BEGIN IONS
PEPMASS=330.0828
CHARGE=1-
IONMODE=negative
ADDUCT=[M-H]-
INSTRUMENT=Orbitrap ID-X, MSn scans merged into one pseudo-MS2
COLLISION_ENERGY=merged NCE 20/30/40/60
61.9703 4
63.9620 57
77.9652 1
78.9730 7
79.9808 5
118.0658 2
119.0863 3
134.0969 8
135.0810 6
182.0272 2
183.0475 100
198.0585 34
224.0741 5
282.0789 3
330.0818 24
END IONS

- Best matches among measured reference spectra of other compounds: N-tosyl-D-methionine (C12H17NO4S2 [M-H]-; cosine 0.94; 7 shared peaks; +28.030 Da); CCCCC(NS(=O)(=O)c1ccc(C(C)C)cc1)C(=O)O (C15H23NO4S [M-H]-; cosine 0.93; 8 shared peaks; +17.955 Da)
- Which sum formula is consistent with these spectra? C14H21NO4S2
- Fragment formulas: 224.0741 C11H14NO2S-, 198.0585 C9H12NO2S-, 183.0475 C9H11O2S-, 78.9730 HNO2S-, 63.9620 O2S-
- Chemotaxonomic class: Carboxylic acids and derivatives / Amino acids, peptides, and analogues
- Which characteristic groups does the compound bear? carboxylic acid; sulfonamide; thioether; benzene ring
- Please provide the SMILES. CSCCC(NS(=O)(=O)c1ccc(C(C)C)cc1)C(=O)O
